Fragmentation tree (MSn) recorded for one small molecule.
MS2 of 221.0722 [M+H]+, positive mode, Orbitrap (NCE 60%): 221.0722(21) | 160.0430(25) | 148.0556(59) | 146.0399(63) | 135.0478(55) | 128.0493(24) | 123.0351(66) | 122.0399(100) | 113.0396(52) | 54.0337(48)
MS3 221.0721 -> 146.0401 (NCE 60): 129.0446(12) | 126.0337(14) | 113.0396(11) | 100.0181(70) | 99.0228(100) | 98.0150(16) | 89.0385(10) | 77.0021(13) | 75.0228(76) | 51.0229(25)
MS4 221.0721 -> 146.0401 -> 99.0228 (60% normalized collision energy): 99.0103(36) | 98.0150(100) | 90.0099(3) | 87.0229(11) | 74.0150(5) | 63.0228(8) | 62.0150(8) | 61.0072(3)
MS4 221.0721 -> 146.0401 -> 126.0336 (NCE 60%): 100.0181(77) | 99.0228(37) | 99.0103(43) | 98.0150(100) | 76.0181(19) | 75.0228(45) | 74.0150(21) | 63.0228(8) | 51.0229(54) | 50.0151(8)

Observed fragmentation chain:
C11H10FN2O2+ -(C2H5NO2)-> C9H5FN+ -(CH2FN)-> C8H3+
C11H10FN2O2+ -(C2H5NO2)-> C9H5FN+ -(FH)-> C9H4N+
{"formula": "C11H9FN2O2", "smiles": "Cc1cn(-c2ccc(F)cc2)nc1C(=O)O", "name": "1-(4-fluorophenyl)-4-methyl-1H-pyrazole-3-carboxylic acid"}
